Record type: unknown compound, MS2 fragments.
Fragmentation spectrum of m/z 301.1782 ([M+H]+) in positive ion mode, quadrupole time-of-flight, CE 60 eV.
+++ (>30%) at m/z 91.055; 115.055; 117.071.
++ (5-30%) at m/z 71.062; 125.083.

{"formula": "C15H20N6O", "name": "(1R)-N-{[5-(dimethylamino)-4H-1,2,4-triazol-3-yl]methyl}-1-methyl-2,3-dihydro-1H-isoindole-2-carboxamide", "smiles": "CC1c2ccccc2CN1C(=O)NCc1nnc(N(C)C)[nH]1"}
